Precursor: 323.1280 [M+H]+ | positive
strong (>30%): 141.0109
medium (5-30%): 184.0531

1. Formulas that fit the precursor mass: C12H19F5O4 (+1.2 ppm), C12H22N2O6S (+2.7 ppm), C15H19ClN4O2 (+3.3 ppm), C9H19F4N4O2P (+7.9 ppm); 59 CHNOPSFCl formulas within 10 ppm
2. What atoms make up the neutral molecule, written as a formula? C15H19ClN4O2
3. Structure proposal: CN(Cc1cc(O)ccc1Cl)Cc1nnc2n1CCOCC2
4. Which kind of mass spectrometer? Bruker timsTOF Pro 2
5. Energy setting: 40 eV
6. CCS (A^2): 167.5
